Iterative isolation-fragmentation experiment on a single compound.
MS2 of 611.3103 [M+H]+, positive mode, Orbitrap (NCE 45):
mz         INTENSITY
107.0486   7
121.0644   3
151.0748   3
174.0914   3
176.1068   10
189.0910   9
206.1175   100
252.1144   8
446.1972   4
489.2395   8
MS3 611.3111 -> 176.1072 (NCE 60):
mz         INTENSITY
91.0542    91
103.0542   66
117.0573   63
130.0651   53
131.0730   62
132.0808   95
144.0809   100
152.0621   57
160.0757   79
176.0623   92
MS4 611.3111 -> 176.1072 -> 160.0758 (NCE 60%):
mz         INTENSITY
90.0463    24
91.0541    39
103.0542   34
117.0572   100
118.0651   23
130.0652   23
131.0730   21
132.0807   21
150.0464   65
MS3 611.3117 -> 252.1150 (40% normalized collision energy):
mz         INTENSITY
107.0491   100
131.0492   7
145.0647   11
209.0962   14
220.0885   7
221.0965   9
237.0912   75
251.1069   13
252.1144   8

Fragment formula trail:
C37H43N2O6+ -(C26H29NO5)-> C11H14NO+ -(CH4)-> C10H10NO+
C37H43N2O6+ -(C20H27N2O4)-> C17H16O2+
Which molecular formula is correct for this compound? C37H42N2O6. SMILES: COc1cc2c(cc1OC)C(Cc1ccc(O)c(Oc3cc4c(cc3OC)CCN(C)C4Cc3ccc(O)cc3)c1)N(C)CC2. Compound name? Liensinine.
